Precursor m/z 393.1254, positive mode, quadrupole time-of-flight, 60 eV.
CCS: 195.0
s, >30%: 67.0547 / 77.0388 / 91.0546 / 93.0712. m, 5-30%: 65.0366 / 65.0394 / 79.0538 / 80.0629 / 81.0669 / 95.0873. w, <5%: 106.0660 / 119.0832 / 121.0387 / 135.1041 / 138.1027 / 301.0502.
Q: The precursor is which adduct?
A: [M+Na]+
Q: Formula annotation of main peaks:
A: 93.0712 C7H9+; 77.0388 C6H5+; 67.0547 C5H7+
Q: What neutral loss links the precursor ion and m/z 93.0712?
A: C13H13N2NaO3S
Q: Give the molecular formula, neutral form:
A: C20H22N2O3S
Q: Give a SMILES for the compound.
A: CN(C(=O)CN1c2cccc3cccc(c23)S1(=O)=O)C(C1CC1)C1CC1
